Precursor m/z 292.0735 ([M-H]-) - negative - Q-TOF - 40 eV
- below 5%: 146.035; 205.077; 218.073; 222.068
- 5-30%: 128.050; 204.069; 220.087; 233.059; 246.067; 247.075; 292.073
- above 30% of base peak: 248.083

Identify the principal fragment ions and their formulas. 248.083 C15H10N3O-, 247.075 C15H9N3O-, 246.067 C15H8N3O-, 220.087 C14H10N3-, 218.073 C14H8N3-
Formula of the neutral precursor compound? C16H11N3O3
Sum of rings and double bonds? 13
Translate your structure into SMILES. O=C(O)c1ccc(C=Cc2nc3cnccc3c(=O)[nH]2)cc1
